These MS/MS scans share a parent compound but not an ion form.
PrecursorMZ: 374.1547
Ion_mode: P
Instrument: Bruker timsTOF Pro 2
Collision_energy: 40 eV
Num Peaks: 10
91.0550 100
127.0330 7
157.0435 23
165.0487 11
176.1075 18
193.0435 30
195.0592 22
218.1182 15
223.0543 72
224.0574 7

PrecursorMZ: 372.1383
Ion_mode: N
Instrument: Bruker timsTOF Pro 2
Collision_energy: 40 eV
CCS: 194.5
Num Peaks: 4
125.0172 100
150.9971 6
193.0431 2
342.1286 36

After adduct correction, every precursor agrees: 373.1474 from 374.1547 as [M+H]+; 373.1456 from 372.1383 as [M-H]-.
formula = C19H23N3O3S
fragments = from the [M+H]+ precursor, 195.0592 C9H11N2OS+, 193.0435 C9H9N2OS+, 176.1075 C11H14NO+, 157.0435 C6H9N2OS+, 91.0550 C7H7+
smiles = O=C(CC1CN(Cc2ccccc2)CCO1)Nc1nc2c(s1)COCC2
